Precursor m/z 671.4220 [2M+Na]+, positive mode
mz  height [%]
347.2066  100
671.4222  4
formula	C16H28N4O3
instrument	Bruker timsTOF Pro 2
collision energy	20 eV
ccs	272.5
